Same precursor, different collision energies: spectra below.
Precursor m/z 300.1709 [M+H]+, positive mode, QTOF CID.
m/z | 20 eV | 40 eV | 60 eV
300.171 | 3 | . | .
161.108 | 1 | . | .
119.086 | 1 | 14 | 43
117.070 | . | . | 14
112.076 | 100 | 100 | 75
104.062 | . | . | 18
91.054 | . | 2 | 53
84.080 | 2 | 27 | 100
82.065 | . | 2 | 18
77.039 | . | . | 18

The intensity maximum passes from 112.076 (C6H10NO+) at low energy to 84.080 (C5H10N+) at high energy.
{"fragments": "119.086 C9H11+; 117.070 C9H9+; 112.076 C6H10NO+; 104.062 C8H8+; 91.054 C7H7+; 84.080 C5H10N+; 82.065 C5H8N+; 77.039 C6H5+", "formula": "C17H21N3O2", "smiles": "Cc1cc(C)cc(Cc2noc(C3CCCC(=O)N3C)n2)c1"}
